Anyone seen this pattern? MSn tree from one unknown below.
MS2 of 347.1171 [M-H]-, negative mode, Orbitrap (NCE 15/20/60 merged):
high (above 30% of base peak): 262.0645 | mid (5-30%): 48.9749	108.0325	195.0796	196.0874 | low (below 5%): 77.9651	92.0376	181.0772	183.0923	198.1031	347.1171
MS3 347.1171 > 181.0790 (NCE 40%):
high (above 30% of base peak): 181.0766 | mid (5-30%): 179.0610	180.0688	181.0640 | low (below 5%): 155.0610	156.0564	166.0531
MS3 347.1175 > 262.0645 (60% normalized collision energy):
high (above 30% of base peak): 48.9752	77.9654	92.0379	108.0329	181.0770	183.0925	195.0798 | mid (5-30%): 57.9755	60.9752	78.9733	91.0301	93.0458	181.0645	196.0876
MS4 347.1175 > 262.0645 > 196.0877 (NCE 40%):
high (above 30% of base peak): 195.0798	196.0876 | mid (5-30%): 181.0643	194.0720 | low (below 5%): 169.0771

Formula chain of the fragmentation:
C16H19N4O3S- -(C4H7NO)-> C12H12N3O2S-
formula: C16H20N4O3S
class: Organoheterocyclic compounds > Pyridines and derivatives > Pyridinesulfonamides
name: Torasemide
smiles: Cc1cccc(Nc2ccncc2S(=O)(=O)NC(=O)NC(C)C)c1
